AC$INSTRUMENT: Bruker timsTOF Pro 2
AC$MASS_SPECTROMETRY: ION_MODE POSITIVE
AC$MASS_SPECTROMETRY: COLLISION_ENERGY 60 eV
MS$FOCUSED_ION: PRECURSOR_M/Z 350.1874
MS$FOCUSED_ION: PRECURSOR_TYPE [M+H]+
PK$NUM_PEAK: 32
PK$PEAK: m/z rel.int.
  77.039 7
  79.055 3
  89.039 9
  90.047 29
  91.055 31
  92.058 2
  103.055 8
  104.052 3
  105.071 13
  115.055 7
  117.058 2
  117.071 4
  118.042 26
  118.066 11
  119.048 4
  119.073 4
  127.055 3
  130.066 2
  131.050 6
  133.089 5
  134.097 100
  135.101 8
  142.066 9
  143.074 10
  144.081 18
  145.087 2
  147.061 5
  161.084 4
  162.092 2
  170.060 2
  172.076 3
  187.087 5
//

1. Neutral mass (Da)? 349.1790
2. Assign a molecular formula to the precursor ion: C21H24N3O2+
3. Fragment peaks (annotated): 144.081 C10H10N+, 143.074 C10H9N+, 142.066 C10H8N+, 134.097 C9H12N+, 118.066 C8H8N+, 91.055 C7H7+, 90.047 C7H6+, 89.039 C7H5+
4. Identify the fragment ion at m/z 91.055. C7H7+
5. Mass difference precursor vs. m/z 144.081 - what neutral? C11H14N2O2
6. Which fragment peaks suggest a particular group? 91.055 = benzyl/tropylium; 77.039 = phenyl
7. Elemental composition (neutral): C21H23N3O2
8. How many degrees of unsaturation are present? 12
9. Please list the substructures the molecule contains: amide, aniline nitrogen, benzene ring
10. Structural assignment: c1(C(=O)N(C)C)ccc(CNC(=O)c2cccc(N3CC=CC3)c2)cc1
